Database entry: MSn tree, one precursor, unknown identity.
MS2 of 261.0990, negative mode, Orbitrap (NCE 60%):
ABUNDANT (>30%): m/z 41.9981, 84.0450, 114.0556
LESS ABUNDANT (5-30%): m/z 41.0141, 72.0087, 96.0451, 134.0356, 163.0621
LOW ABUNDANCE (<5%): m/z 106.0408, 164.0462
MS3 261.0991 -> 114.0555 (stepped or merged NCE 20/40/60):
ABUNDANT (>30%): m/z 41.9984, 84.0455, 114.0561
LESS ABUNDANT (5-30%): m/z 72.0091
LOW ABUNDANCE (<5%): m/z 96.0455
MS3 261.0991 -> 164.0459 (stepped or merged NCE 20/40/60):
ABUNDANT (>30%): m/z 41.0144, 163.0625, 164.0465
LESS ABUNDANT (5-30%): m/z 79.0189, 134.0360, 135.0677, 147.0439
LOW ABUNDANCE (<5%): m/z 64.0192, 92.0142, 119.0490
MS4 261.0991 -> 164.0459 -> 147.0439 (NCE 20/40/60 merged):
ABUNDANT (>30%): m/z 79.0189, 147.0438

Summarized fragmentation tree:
C12H13N4O3- -(C7H5N3O)-> C5H8NO2-
C12H13N4O3- -(C5H7NO)-> C7H6N3O2- -(HO)-> C7H5N3O-
What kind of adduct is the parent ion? [M-H]-. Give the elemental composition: C12H14N4O3. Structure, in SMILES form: O=C(NCc1nc(-c2ccco2)n[nH]1)C1CCCO1.
